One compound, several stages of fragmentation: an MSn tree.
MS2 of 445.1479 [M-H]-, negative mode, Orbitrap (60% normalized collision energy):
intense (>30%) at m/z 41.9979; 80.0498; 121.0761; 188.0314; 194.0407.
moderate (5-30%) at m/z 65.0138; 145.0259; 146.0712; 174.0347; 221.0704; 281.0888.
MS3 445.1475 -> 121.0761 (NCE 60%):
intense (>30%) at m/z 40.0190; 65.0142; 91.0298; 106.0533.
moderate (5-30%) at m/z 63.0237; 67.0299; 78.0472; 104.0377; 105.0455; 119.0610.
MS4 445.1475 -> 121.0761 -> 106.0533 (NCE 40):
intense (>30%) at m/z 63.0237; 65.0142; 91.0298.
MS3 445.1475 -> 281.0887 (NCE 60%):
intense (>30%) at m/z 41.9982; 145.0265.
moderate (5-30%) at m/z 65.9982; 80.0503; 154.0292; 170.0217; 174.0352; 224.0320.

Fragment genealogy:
C22H20F3N4O3- -(C15H11F3N2O3)-> C7H9N2- -(CH3)-> C6H6N2-
{"formula": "C22H21F3N4O3", "smiles": "N(Cc1ccco1)C(=O)c1cc(C2CCN(C(=O)c3cccc(C(F)(F)F)c3)CC2)[nH]n1"}
